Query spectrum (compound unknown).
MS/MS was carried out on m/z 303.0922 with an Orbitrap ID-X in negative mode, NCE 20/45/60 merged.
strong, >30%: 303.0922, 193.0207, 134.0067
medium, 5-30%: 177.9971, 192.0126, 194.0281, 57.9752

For [M-H]- the neutral molecule weighs 303.0922 + 1.0073 = 304.0995.
5 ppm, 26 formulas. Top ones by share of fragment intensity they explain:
C8H15F3N4O5 +0.1 ppm, 95%
C14H16N4O2S +0.3 ppm, 100%
C9H19F3N4S2 -2.8 ppm, 61%
C11H17FN4O3S -3.5 ppm, 100%
C11H23ClFO4P -3.9 ppm, 56%
Tied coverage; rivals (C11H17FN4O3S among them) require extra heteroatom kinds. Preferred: C14H16N4O2S, +0.3 ppm, RDBE 9.
Subformula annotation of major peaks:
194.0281 C9H8NO2S-, loss of C5H7N3
193.0207 C9H7NO2S-, loss of C5H8N3
192.0126 C9H6NO2S-, loss of C5H9N3
177.9971 C8H4NO2S-, loss of C6H11N3
134.0067 C7H4NS-, loss of C7H11N3O2
Fragment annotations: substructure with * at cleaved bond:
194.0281 *Cc1cc2cc(C(=O)OC)[nH]c2s1
193.0207 *Cc1cc2cc(C(=O)OC)[nH]c2s1
192.0126 *Cc1cc2cc(C(=O)OC)[nH]c2s1
177.9971 *c1cc2cc(C(=O)OC)[nH]c2s1
It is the C14H16N4O2S compound drawn as COC(=O)c1cc2cc(CNCCn3ccnc3)sc2[nH]1.
